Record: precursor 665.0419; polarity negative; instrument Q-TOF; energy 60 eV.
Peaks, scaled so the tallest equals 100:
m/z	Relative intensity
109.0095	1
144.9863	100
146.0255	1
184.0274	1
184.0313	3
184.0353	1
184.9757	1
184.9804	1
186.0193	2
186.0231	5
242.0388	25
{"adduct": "[2M-H]-", "formula": "C13H13ClFNO4S", "smiles": "O=C(COc1ccc(F)cc1Cl)NC1(C(=O)O)CCSC1"}
